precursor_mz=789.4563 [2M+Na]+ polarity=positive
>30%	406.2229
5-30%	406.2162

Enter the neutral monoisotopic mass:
383.2321
Q: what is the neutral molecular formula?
C21H29N5O2
Which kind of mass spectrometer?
Bruker timsTOF Pro 2
Which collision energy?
40 eV
Collision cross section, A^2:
273.8
